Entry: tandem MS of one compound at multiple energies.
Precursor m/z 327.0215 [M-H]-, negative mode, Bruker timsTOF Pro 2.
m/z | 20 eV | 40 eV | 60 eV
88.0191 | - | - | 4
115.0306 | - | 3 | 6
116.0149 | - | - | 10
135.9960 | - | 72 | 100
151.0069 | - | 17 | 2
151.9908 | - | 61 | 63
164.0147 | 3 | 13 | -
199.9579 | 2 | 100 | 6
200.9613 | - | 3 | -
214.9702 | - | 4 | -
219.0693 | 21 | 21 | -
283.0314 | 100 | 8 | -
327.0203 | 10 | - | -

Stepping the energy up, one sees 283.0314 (C12H12ClN2O2S-) lose its lead to 135.9960 (C7H3ClN-).
Formula: C13H13ClN2O4S
Smiles: CC1CN(S(=O)(=O)c2ccc(C#N)c(Cl)c2)CC1C(=O)O
